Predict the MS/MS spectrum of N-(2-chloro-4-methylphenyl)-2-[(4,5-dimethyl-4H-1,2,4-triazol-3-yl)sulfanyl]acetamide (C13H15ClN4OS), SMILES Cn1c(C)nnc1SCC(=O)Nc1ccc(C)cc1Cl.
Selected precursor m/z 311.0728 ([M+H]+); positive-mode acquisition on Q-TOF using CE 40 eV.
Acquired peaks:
69.0448 52
98.0714 10 C4H8N3+
119.0729 12 C8H9N+
130.0433 12 C4H8N3S+
142.0438 78 C5H8N3S+
147.0682 20
152.0263 16 C8H7ClN+
154.0423 32 C8H9ClN+
170.0389 100 C6H8N3OS+
180.0216 16 C9H7ClNO+
